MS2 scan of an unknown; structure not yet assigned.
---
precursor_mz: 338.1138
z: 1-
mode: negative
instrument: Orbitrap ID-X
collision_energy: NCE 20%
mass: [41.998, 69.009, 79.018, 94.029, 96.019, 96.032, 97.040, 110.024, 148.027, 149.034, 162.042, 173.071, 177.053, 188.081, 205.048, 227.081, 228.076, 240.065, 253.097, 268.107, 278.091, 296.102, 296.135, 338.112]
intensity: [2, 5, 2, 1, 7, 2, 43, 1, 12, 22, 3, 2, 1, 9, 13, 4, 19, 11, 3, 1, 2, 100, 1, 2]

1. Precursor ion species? [M-H]-
2. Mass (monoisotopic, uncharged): 339.1219
3. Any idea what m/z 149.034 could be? C7H5N2O2-
4. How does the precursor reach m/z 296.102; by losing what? C2H2O
5. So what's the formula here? C18H17N3O4
6. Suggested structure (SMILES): Cc1cc(NC(=O)C(Cc2ccccc2)NC(=O)c2ccco2)no1
